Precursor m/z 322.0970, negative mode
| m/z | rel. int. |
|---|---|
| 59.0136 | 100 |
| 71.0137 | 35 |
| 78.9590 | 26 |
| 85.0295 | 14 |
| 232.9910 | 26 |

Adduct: [M-H]-. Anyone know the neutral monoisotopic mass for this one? 323.1039. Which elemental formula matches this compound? C12H21NO7S. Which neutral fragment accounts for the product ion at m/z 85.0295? C8H15NO5S. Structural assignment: CSC=CC(=O)NCCOC1OC(CO)C(O)C(O)C1O. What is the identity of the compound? Entadamide-a-beta-d-glucopyranoside. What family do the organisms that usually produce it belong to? Fabaceae. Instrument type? Orbitrap ID-X. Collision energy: 60% (normalized).
